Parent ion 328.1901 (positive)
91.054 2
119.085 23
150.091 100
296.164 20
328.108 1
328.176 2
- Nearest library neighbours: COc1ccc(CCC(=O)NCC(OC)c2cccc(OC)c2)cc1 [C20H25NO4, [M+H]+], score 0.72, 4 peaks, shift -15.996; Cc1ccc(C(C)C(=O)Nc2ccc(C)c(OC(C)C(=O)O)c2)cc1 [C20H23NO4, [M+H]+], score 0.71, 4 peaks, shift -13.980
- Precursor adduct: [M+H]+
- Top-ranked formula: C20H25NO3
- Fragment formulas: 296.164 C19H22NO2+, 150.091 C9H12NO+, 119.085 C9H11+
- Count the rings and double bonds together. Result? 9
- Elucidated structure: CCC(C(=O)NCC(OC)c1ccccc1OC)c1ccccc1
- Which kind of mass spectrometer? Orbitrap ID-X
- Energy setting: NCE 20%
